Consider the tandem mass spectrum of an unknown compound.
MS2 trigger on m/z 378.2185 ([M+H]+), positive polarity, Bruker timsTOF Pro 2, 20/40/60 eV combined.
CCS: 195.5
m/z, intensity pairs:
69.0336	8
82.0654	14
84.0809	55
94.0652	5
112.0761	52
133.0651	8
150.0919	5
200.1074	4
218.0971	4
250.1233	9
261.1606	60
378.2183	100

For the [M+H]+ case the neutral comes to 378.2185 - 1.0073 = 377.2112 Da.
Note: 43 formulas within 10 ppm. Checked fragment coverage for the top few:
C14H29FN7O2P +2.1 ppm, 98%
C23H27N3O2 +2.4 ppm, 100%
C13H25F2N9O2 +3.4 ppm, 98%
Best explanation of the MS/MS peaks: C23H27N3O2 (+2.4 ppm, RDBE 12).
Annotated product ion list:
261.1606 C15H21N2O2+, loss of C8H7N
250.1233 C17H16NO+, loss of C6H12N2O
112.0761 C6H10NO+, loss of C17H18N2O
84.0809 C5H10N+, loss of C18H18N2O2
82.0654 C5H8N+, loss of C18H20N2O2
The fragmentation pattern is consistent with COc1ccc(C(CNC(=O)C2CCN(C)C2)c2c[nH]c3ccccc23)cc1, formula C23H27N3O2.
